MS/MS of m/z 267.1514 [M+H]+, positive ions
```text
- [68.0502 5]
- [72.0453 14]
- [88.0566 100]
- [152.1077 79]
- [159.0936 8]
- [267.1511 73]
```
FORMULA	C14H19FN2O2
PRECURSOR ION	C14H20FN2O2+
SMILES	Cc1ccccc1OCCNC(=O)C1CC(F)CN1
INSTRUMENT	Bruker timsTOF Pro 2
COLLISION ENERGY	20 eV
CCS	157.2
